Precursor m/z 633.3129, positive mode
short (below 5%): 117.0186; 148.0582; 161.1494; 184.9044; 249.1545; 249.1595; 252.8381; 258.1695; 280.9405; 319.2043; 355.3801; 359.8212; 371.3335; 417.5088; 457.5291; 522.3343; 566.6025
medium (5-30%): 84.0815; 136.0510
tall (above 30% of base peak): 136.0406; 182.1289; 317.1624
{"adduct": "[2M+H]+", "neutral_mass": "316.1535", "formula": "C16H20N4O3", "rdbe": "9", "smiles": "Cc1nc(O)ccc1C(=O)NC1CCCC1Oc1cnn(C)c1", "instrument": "Bruker timsTOF Pro 2", "collision_energy": "20/40/60 eV combined", "ccs": "244.8"}
